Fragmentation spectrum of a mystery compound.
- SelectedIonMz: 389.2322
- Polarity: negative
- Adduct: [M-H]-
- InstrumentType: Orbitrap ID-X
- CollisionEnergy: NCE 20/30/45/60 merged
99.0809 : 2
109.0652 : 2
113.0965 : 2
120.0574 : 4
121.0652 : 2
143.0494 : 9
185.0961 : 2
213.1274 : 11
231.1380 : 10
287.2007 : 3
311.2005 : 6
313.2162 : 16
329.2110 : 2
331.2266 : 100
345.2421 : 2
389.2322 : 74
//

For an [M-H]- ion, the uncharged species has mass 389.2322 + 1.0073 = 390.2395 Da.
Considering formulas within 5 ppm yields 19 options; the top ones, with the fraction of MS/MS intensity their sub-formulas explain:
C17H35N4O4P -0.3 ppm, 82%
C18H35ClN4O3 -0.7 ppm, 82%
C13H32F2N6O5 -1.9 ppm, 98%
C23H34O5 -2.9 ppm, 100%
Formula C23H34O5 matches the most product ion signal (-2.9 ppm, 7 rings plus double bonds).
Interpretation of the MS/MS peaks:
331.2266 C21H31O3-, loss of C2H2O2
313.2162 C21H29O2-, loss of C2H4O3
231.1380 C15H19O2-, loss of C8H14O3
213.1274 C15H17O-, loss of C8H16O4
143.0494 C10H7O-, loss of C13H26O4
Cleaved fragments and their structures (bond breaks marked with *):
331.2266 *Oc1cccc2c1CC1CC(O)C(CCC(O)CCCCC)C1C2
313.2162 *c1cccc2c1CC1CC(O)C(CCC(O)CCCCC)C1C2
213.1274 *CCC1C(O)CC2Cc3c(*)cccc3CC21
Top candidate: Treprostinil, C23H34O5, SMILES CCCCCC(O)CCC1C(O)CC2Cc3c(cccc3OCC(=O)O)CC21
What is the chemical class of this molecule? Benzenoids > Benzene and substituted derivatives > Phenoxyacetic acid derivatives
